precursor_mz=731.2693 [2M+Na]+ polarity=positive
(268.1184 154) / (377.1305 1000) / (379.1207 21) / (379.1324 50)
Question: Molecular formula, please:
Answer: C20H22N2O2S
Question: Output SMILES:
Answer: CC(=O)N1CCN(C(=O)C(Sc2ccccc2)c2ccccc2)CC1
Question: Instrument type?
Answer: Bruker timsTOF Pro 2
Question: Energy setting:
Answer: 40 eV
Question: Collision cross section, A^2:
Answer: 269.7
